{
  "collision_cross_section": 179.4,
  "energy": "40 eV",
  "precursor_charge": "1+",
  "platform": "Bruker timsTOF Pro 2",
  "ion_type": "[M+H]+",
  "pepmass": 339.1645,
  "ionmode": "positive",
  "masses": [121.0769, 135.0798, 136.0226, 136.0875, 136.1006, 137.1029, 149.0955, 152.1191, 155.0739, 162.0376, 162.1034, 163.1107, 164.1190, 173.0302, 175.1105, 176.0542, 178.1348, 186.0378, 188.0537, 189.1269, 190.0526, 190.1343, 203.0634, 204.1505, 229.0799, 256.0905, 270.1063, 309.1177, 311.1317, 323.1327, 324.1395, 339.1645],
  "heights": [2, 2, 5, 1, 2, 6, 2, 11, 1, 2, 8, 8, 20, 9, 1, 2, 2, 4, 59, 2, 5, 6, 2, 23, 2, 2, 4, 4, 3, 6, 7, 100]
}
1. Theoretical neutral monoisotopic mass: 338.1565
2. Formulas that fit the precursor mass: C20H28Cl2 (+1.2 ppm), C19H22N4S (+2.1 ppm), C18H24ClFN2O (+3.3 ppm), C17H24FN2O2P (+3.8 ppm); 46 CHNOPSFCl formulas within 10 ppm
3. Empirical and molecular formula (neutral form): C19H22N4S
4. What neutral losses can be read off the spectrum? CH3 (a methyl radical) to 324.1395
5. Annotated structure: CC(C)(C)c1nccc(N2CCCC2c2nc3ccccc3s2)n1
